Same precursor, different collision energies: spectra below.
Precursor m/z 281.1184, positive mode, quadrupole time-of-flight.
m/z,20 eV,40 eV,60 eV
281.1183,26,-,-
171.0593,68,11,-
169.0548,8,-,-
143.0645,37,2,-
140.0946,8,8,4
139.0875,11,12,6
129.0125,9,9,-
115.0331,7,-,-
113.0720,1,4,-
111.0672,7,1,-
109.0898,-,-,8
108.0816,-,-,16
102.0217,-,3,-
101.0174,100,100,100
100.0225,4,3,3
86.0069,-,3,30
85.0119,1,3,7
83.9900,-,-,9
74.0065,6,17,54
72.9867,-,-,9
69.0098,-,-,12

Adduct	[M+H]+
Fragments	171.0593 C7H11N2OS+, 143.0645 C6H11N2S+, 139.0875 C7H11N2O+, 101.0174 C3H5N2S+, 69.0098 C2HN2O+
Formula	C11H16N6OS
Smiles	C=CCn1nnnc1SC(C)c1nc(C(C)C)no1
